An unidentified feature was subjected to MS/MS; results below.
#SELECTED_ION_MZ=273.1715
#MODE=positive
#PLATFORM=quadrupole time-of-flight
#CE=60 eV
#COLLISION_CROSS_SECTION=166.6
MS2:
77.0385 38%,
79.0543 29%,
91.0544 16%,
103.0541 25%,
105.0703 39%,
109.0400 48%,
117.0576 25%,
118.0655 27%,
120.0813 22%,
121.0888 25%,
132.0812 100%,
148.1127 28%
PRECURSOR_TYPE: [M+H]+. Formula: C15H20N4O. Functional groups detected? amide, aniline nitrogen, benzene ring, pyrazole. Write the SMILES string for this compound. Cc1ccc(CNC(=O)c2cnn(C)c2)c(N(C)C)c1.
